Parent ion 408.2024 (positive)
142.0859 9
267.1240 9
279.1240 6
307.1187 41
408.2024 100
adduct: [M+H]+
neutral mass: 407.1957
candidate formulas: C20H27F2N5S (-1.0 ppm), C22H25N5O3 (-1.5 ppm), C22H28ClF2N3 (+2.8 ppm), C20H24F3N5O (+4.5 ppm); 44 CHNOPSFCl formulas within 5 ppm
formula: C22H25N5O3
fragments: 307.1187 C17H15N4O2+; 279.1240 C16H15N4O+; 267.1240 C15H15N4O+; 142.0859 C7H12NO2+
smiles: Cc1cc(C)n(-c2nc(-c3ccccc3)cc(=O)n2CC(=O)NCC2CCCO2)n1
instrument: Orbitrap ID-X
collision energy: 20% (normalized)
